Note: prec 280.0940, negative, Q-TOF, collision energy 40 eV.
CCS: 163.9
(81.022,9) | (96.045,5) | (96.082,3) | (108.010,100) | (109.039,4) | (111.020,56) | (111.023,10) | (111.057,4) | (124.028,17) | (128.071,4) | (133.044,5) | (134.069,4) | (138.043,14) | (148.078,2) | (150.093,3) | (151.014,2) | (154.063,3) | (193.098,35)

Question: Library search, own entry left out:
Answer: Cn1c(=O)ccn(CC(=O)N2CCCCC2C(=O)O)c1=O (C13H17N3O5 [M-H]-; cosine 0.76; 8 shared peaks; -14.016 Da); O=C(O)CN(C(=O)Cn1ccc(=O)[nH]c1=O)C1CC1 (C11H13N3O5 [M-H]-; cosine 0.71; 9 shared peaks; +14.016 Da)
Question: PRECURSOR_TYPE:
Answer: [M-H]-
Question: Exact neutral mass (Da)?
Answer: 281.1012
Question: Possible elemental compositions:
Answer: C12H15N3O5 (+0.4 ppm), C18H13F2N (-1.2 ppm), C10H20FN3OS2 (-6.8 ppm), C16H15N3S (+9.3 ppm); 26 CHNOPSFCl formulas within 10 ppm
Question: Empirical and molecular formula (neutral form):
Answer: C12H15N3O5
Question: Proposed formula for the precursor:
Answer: C12H14N3O5-
Question: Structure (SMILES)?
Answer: O=C(O)CN(CC1CC1)C(=O)Cn1ccc(=O)[nH]c1=O
